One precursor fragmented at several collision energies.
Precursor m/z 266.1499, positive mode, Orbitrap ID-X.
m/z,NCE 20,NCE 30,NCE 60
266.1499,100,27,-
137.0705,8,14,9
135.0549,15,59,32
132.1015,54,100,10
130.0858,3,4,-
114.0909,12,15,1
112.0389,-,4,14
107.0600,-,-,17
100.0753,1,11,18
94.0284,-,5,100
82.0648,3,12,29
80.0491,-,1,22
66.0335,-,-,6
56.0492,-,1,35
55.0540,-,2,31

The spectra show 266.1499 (C13H20N3O3+) as the strongest signal at low energy, with 94.0284 (C5H4NO+) taking its place at high energy.
adduct	[M+H]+
formula	C13H19N3O3
smiles	COC1CC(CO)N(C(=O)c2cnc(C)nc2C)C1
